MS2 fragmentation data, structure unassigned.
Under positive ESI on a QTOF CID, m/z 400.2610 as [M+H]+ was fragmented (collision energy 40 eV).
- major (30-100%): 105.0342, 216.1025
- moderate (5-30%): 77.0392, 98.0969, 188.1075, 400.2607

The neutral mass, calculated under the [M+H]+ assumption, is 400.2610 - 1.0073 = 399.2537 Da.
Formula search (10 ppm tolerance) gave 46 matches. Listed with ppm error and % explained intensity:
C16H33N9OS +2.1 ppm, 100%
C23H33N3O3 +3.8 ppm, 100%
C18H31F2N7O -5.2 ppm, 100%
Equal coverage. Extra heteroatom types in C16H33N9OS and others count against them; C23H33N3O3 stands (+3.8 ppm, RDBE 9).
Breaking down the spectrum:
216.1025 C13H14NO2+, loss of C10H20N2O
188.1075 C12H14NO+, loss of C11H20N2O2
105.0342 C7H5O+, loss of C16H29N3O2; benzoyl
98.0969 C6H12N+, loss of C17H22N2O3
77.0392 C6H5+, loss of C17H29N3O3; phenyl
Verdict: O=C(c1ccccc1)N1CCCC(C(=O)N2CCC(CN3CCOCC3)CC2)C1 (formula C23H33N3O3).
